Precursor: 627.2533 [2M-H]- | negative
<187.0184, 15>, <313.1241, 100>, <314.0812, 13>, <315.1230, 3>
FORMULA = C14H22N2O4S
FRAGMENTS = 187.0184 C6H7N2O3S-
SMILES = CCCC(CCC)C(=O)Nc1cc(S(N)(=O)=O)ccc1O
INSTRUMENT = Bruker timsTOF Pro 2
COLLISION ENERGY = stepped 20/40/60 eV
CCS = 240.1
